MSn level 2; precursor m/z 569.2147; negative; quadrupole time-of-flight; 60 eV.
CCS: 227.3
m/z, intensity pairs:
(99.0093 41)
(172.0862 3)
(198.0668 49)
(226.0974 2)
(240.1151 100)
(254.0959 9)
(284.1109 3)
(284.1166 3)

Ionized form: [2M-H]-. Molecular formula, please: C15H15N3O3. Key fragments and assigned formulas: 240.1151 C14H14N3O-; 198.0668 C11H8N3O-; 99.0093 C4H3O3-. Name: 5-oxo-1-{3-[(1H-pyrazol-1-yl)methyl]phenyl}pyrrolidine-3-carboxylic acid. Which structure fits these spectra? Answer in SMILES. O=C(O)C1CC(=O)N(c2cccc(Cn3cccn3)c2)C1.
